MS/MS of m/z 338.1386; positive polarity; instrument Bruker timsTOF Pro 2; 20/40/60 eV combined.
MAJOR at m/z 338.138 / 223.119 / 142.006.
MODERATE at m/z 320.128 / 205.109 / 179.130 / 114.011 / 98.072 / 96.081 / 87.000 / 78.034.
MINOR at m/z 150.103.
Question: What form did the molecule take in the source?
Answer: [M+H]+
Question: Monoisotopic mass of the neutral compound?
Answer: 337.1306
Question: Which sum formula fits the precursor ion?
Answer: C15H21ClN5O2+
Question: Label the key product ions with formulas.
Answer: 320.128 C15H19ClN5O+, 223.119 C10H15N4O2+, 205.109 C10H13N4O+, 179.130 C9H15N4+, 142.006 C6H5ClNO+, 114.011 C5H5ClN+, 98.072 C4H8N3+, 96.081 C6H10N+
Question: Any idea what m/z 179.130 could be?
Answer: C9H15N4+
Question: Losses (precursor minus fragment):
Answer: H2O (water) to 320.128
Question: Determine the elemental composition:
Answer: C15H20ClN5O2
Question: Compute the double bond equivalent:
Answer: 8
Question: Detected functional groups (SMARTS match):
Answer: amide; alcohol; piperidine; aryl chloride
Question: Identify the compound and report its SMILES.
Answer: Cn1cc(Cl)cc1C(=O)N1CCCC(O)(Cc2nncn2C)C1
